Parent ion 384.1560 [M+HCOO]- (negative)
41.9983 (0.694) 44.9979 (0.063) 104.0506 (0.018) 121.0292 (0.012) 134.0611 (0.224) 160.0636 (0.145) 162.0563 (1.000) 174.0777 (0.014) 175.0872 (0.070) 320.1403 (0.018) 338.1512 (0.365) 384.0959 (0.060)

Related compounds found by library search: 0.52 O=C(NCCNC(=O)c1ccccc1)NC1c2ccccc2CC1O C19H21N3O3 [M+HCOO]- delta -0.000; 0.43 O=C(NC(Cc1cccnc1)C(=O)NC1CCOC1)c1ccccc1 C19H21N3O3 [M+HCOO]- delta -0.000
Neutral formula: C19H21N3O3
Major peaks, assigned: 338.1512 C19H20N3O3-; 175.0872 C10H11N2O-; 162.0563 C9H8NO2-; 160.0636 C9H8N2O-; 134.0611 C8H8NO-; 41.9983 CNO-
Telltale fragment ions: 41.9983 = cyanate
Proposed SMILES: CN1C(=O)CCc2cc(NC(=O)NCC(O)c3ccccc3)ccc21
Instrument: Orbitrap ID-X, MSn scans merged into one pseudo-MS2
CE: stepped or merged NCE 15/20/40/60
